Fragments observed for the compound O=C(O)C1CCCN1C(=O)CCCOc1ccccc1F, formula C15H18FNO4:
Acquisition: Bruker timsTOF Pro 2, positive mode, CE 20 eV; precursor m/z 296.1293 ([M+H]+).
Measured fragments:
70.066 (5, C4H8N+), 116.071 (55, C5H10NO2+), 163.056 (2, C10H8FO+), 181.067 (33, C10H10FO2+), 184.098 (100), 250.124 (6, C14H17FNO2+), 296.130 (25, C15H19FNO4+)
